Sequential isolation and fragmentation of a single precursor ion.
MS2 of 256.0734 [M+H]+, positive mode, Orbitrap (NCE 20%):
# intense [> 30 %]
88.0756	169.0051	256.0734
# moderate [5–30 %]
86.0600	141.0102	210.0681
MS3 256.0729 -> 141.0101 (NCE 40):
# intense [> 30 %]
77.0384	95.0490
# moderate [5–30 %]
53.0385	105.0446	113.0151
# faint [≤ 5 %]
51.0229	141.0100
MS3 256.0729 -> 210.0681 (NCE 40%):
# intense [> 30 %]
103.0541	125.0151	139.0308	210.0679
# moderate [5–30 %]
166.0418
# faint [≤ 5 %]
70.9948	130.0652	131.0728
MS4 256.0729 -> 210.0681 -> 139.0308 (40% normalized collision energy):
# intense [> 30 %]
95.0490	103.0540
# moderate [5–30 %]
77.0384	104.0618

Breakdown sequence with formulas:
C12H15ClNO3+ -(C5H9NO2)-> C7H6ClO+
C12H15ClNO3+ -(CH2O2)-> C11H13ClNO+
FORMULA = C12H14ClNO3
SMILES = O=C(O)C(c1ccc(Cl)cc1)N1CCOCC1
NAME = (4-Chloro-phenyl)-morpholin-4-yl-acetic acid
